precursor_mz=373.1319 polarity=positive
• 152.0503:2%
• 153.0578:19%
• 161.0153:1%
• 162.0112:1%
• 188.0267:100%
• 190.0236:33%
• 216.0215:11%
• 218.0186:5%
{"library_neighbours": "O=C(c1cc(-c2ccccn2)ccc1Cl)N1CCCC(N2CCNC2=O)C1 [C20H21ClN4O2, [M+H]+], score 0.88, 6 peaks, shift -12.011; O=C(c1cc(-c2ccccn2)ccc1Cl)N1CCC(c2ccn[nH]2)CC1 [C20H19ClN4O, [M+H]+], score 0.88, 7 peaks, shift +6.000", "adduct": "[M+H]+", "neutral_mass": "372.1241", "candidate_formulas": "C20H21ClN2O3 (+1.5 ppm), C19H26Cl2O3 (-3.4 ppm), C10H21FN6O6S (+5.1 ppm), C13H26ClFN4OS2 (+6.9 ppm), C14H19F2N6O2P (-7.8 ppm); 114 CHNOPSFCl formulas within 10 ppm", "formula": "C20H21ClN2O3", "smiles": "O=C(c1cc(-c2ccccn2)ccc1Cl)N1CCOC2(CCOCC2)C1", "name": "4-[2-chloro-5-(pyridin-2-yl)benzoyl]-1,9-dioxa-4-azaspiro[5.5]undecane", "instrument": "Bruker timsTOF Pro 2", "collision_energy": "60 eV", "ccs": "195.4"}
